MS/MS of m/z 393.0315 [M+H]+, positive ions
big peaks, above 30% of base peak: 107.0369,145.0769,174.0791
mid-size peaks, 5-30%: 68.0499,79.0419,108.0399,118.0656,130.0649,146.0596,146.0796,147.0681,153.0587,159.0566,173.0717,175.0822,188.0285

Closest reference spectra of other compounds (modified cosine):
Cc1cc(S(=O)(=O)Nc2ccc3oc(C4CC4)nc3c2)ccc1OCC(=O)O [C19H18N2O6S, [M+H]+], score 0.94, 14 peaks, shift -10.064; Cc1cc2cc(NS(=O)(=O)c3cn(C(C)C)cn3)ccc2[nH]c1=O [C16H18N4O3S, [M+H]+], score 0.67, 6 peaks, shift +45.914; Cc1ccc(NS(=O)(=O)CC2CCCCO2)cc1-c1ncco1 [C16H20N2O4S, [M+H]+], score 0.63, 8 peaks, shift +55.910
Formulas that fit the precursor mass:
C13H11F6O5P (-1.5 ppm), C17H13ClN2O5S (+2.2 ppm), C14H11ClF2N2O7 (+4.9 ppm), C15H7ClF6N4 (-5.4 ppm), C13H9ClN8O3S (+9.0 ppm); 237 CHNOPSFCl formulas within 10 ppm
MolecularFormula:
C17H13ClN2O5S
Determine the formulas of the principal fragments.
174.0791 C10H10N2O+, 145.0769 C9H9N2+, 118.0656 C8H8N+
Enter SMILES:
O=C(O)c1ccc(S(=O)(=O)Nc2ccc3oc(C4CC4)nc3c2)cc1Cl
MS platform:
Bruker timsTOF Pro 2
Collision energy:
60 eV
CCS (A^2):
180.9
